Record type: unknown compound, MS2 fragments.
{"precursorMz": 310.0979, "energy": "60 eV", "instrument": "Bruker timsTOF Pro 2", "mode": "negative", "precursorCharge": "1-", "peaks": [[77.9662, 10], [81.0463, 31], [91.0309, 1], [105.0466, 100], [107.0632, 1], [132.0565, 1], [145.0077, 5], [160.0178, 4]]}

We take [M-H]-, so the intact neutral weighs 310.0979 + 1.0073 = 311.1052 Da.
A 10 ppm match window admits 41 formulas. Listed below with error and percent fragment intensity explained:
C12H17N5O3S -0.1 ppm, 100%
C11H19ClFN3O4 +1.2 ppm, 99%
C10H19FN3O5P +1.7 ppm, 99%
C8H16F2N7O2P -6.2 ppm, 100%
C10H19F5NO2P -7.0 ppm, 100%
Result: C12H17N5O3S (-0.1 ppm, RDBE 7). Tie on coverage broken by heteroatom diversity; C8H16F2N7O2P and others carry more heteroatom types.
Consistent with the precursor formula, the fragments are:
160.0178 C4H6N3O2S-, loss of C8H10N2O
145.0077 C4H5N2O2S-, loss of C8H11N3O
105.0466 C6H5N2-, loss of C6H11N3O3S
81.0463 C4H5N2-, loss of C8H11N3O3S
77.9662 NO2S-, loss of C12H16N4O
Explained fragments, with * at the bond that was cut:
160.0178 *N(*)S(=O)(=O)c1ccnn1C
145.0077 *S(=O)(=O)c1ccnn1C
81.0463 *c1ccnn1C
Confirmed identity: 5-{[(4R)-2-(1H-imidazol-2-yl)-4-methoxypyrrolidin-1-yl]sulfonyl}-1-methyl-1H-pyrazole, C12H17N5O3S, COC1CC(c2ncc[nH]2)N(S(=O)(=O)c2ccnn2C)C1
Some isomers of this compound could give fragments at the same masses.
